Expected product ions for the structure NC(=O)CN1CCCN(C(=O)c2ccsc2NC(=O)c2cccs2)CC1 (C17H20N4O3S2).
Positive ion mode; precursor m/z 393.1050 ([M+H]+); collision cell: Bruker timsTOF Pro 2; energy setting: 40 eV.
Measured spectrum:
235.9842;100,
110.9903;92,
113.1076;76,
158.1296;61,
151.9806;21,
237.9809;12,
112.9860;4,
115.0866;4,
82.0653;2,
70.0651;2,
84.0807;2
